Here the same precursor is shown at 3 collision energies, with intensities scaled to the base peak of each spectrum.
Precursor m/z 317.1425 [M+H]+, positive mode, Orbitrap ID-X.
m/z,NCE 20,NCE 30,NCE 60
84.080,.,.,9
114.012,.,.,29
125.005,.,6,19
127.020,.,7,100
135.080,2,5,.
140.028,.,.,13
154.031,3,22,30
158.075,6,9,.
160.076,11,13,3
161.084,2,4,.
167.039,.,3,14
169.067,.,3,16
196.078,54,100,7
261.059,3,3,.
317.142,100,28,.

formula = C16H20N4OS
smiles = CCCCc1nnc2sc(COc3ccc(C)c(C)c3)nn12
name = 3-butyl-6-[(3,4-dimethylphenoxy)methyl][1,2,4]triazolo[3,4-b][1,3,4]thiadiazole
